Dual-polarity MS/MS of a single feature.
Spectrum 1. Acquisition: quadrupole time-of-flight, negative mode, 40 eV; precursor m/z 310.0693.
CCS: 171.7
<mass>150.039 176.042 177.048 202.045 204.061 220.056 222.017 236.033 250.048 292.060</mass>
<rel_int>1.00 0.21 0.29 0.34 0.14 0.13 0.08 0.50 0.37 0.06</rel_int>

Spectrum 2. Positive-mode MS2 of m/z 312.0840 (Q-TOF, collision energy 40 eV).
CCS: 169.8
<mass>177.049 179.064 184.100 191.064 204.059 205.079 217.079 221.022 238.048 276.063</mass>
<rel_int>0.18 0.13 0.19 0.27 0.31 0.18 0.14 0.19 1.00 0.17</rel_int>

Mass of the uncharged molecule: 311.0766 from 310.0693 as [M-H]-, 311.0767 from 312.0840 as [M+H]+.
formula	C13H17N3O2S2
fragments	from the [M+H]+ precursor, 276.063 C13H14N3S2+; 238.048 C10H12N3S2+; 221.022 C10H9N2S2+; 204.059 C10H10N3S+; 191.064 C10H11N2S+
smiles	Nc1nc(SCC(O)CO)nc2sc3c(c12)CCCC3
